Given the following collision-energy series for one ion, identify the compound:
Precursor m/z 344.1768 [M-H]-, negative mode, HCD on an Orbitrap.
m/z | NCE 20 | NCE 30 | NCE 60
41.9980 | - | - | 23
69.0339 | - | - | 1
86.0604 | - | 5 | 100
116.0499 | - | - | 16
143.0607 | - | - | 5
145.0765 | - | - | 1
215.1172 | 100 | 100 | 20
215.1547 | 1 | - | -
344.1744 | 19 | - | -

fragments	116.0499 C8H6N-; 86.0604 C4H8NO-; 41.9980 CNO-
formula	C22H23N3O
smiles	CCCC(=O)N(Cc1cccc2[nH]ccc12)Cc1cccc2[nH]ccc12
